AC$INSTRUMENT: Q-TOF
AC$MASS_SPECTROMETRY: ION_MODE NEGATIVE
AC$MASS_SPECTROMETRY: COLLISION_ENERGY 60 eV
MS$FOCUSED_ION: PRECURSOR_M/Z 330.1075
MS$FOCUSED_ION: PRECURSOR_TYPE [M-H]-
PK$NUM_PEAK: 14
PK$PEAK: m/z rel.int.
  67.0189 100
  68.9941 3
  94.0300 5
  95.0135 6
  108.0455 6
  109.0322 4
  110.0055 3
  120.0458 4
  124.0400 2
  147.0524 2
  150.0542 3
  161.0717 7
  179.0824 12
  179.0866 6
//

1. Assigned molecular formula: C14H16F3N3O3
2. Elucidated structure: O=C(NC1(C(F)(F)F)CC1)N1CCN(C(=O)c2ccco2)CC1
